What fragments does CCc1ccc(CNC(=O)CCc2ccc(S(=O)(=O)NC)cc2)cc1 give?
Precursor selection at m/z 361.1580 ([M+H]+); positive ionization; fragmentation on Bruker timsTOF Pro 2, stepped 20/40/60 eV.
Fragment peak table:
ProductMz;relative abundance [%]
91.055;21
103.055;4
104.063;7
117.071;11
119.086;100
226.054;7
255.081;5
361.158;6
CCS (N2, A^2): 184.2
